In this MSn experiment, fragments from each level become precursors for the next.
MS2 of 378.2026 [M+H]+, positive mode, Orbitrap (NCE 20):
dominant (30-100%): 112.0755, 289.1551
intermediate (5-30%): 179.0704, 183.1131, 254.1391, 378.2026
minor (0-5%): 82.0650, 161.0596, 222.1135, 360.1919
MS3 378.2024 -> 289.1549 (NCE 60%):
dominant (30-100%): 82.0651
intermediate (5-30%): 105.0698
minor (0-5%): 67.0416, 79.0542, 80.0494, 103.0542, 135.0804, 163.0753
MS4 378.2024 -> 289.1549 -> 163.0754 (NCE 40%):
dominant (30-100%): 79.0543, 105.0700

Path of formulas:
C19H28N3O5+ -(C3H7NO2)-> C16H21N2O3+ -(C6H10N2O)-> C10H11O2+
- what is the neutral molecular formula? C19H27N3O5
- Which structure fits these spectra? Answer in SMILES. COc1cc(C(=O)O)ccc1CCNC(=O)C1CCN(C(=O)N(C)C)CC1
